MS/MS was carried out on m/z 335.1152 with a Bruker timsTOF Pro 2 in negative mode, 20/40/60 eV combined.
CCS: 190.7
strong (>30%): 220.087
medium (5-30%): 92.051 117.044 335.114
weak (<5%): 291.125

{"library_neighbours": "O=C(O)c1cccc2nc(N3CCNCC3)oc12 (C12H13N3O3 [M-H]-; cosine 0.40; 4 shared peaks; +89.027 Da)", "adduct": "[M-H]-", "formula": "C18H16N4O3", "fragments": "291.125 C17H15N4O-; 220.087 C14H10N3-", "neutral_losses": "CO2 (carbon dioxide) to 291.125", "name": "2-[1-(1,5-diphenyl-1H-1,2,4-triazol-3-yl)-N-methylformamido]acetic acid", "smiles": "CN(CC(=O)O)C(=O)c1nc(-c2ccccc2)n(-c2ccccc2)n1"}
